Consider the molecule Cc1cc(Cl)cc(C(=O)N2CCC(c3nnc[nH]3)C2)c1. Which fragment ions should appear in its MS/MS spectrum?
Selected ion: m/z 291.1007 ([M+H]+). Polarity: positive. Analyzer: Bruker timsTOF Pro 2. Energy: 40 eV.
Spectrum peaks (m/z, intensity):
153.011 100.0
125.016 78.6
89.039 6.5
99.001 3.3
137.083 2.7
CCS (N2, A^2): 168.7
